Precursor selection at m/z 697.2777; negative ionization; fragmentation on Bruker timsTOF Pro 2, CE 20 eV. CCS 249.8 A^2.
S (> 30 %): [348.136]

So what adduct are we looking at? [2M-H]-
Exact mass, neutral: 349.1426
What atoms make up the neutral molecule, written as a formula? C20H19N3O3
